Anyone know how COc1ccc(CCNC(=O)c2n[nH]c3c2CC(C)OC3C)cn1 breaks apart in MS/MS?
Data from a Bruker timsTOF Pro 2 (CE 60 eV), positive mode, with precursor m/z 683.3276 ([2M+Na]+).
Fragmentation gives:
M/Z | height [%] | ion
--- | --- | ---
136.075 | 3 | C8H10NO+
161.071 | 4 | C9H9N2O+
179.082 | 9 | C9H11N2O2+
353.159 | 100 | C17H22N4NaO3+
Collision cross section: 254.9
